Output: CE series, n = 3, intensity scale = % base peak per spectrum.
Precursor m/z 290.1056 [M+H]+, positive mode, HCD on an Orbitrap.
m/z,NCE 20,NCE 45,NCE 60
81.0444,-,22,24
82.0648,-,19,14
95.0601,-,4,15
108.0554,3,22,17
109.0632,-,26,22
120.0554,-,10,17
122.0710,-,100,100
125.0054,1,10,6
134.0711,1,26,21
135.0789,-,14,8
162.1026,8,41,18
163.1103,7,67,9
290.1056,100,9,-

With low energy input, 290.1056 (C15H17ClN3O+) is the prominent product ion; with high energy input, 122.0710 (C6H8N3+) is.
fragments	163.1103 C9H13N3+, 162.1026 C9H12N3+, 135.0789 C7H9N3+, 134.0711 C7H8N3+, 122.0710 C6H8N3+, 120.0554 C6H6N3+, 109.0632 C5H7N3+, 108.0554 C5H6N3+
formula	C15H16ClN3O
smiles	Clc1ccccc1OC1CCN(c2cnccn2)CC1
